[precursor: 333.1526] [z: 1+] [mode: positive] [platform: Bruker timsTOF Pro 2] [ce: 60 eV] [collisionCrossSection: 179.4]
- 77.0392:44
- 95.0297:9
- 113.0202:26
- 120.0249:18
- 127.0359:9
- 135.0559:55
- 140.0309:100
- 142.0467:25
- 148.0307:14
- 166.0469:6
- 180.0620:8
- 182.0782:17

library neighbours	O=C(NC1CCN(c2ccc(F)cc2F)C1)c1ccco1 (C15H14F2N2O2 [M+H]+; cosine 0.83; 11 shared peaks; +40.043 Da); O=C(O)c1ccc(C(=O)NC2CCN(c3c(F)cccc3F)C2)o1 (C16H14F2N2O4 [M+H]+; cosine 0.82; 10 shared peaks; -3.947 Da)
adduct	[M+H]+
candidate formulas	C17H18F2N4O (+1.4 ppm), C11H23ClF2N4O3 (+8.0 ppm), C15H28Cl2F2O (-9.6 ppm); 52 CHNOPSFCl formulas within 10 ppm
formula	C17H18F2N4O
smiles	O=C(NC1CCN(c2ccc(F)cc2F)C1)c1cc(C2CC2)[nH]n1
